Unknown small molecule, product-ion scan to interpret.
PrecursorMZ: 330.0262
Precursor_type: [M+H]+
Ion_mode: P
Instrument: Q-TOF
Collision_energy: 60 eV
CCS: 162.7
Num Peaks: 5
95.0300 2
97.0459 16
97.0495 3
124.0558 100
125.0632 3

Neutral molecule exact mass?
329.0192
Give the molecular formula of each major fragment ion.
124.0558 C7H7FN+; 97.0459 C6H6F+
Assign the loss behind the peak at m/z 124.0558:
C6H6O4S2
Formula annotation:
C13H12FNO4S2
Index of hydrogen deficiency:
8
What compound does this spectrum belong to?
5-[ethyl(3-fluorophenyl)sulfamoyl]thiophene-3-carboxylic acid
Write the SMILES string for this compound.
CCN(c1cccc(F)c1)S(=O)(=O)c1cc(C(=O)O)cs1
